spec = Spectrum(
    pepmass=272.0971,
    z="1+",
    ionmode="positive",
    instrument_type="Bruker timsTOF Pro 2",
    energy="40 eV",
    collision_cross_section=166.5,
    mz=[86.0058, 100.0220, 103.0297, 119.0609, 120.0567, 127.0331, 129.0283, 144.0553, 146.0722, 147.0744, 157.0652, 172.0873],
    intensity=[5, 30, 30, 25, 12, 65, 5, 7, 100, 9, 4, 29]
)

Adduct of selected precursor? [M+H]+
Provide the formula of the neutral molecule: C13H13N5S
Identify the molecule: 6-[4-(1,3-thiazol-2-yl)piperazin-1-yl]pyridine-3-carbonitrile
Inferred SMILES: N#Cc1ccc(N2CCN(c3nccs3)CC2)nc1
